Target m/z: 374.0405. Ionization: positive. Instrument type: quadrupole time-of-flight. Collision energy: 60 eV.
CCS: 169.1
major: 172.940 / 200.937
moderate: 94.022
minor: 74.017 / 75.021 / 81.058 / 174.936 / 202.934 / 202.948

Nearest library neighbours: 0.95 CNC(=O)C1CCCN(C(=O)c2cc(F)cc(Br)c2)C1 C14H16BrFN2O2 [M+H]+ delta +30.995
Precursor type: [M+H]+
Formula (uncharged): C15H17BrFNO4
Fragmentation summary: 172.940 C6H3BrF+, 94.022 C6H3F+
What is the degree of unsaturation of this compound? 7
Deduced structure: O=C(O)CCN(CC1CCCO1)C(=O)c1cc(F)ccc1Br
Give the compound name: 3-[1-(2-bromo-5-fluorophenyl)-N-[(oxolan-2-yl)methyl]formamido]propanoic acid
